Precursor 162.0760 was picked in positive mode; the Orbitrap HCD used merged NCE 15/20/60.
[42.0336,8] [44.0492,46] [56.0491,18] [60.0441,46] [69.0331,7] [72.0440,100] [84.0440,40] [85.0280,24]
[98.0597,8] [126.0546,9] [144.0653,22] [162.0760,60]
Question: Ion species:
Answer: [M+H-H2O]+
Question: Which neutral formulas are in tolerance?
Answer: C6H13NO5 (-0.5 ppm)
Question: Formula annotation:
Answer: C6H13NO5
Question: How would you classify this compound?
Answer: Organooxygen compounds
Question: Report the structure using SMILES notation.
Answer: NC(C(O)C=O)C(O)C(O)CO
Question: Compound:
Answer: Kanosamine
